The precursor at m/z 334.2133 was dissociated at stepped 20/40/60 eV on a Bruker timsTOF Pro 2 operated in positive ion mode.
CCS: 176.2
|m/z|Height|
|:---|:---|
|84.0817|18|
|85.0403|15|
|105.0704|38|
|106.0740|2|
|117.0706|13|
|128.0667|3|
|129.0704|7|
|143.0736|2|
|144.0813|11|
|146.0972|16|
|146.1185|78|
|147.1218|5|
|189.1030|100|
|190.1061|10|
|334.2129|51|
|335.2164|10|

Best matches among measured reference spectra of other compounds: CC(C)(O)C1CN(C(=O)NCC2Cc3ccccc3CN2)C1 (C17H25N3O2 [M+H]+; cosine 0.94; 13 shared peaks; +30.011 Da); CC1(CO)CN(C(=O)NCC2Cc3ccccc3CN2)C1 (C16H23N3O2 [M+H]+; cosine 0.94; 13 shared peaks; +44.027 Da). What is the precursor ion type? [M+H]+. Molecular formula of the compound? C18H27N3O3. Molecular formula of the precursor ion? C18H28N3O3+. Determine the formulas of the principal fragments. 189.1030 C11H13N2O+; 146.1185 C7H16NO2+; 146.0972 C10H12N+; 105.0704 C8H9+; 84.0817 C5H10N+. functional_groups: alcohol; secondary amine; urea; benzene ring; piperidine. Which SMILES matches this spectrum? O=C(NCC1Cc2ccccc2CN1)N1CCC(OCCO)CC1.
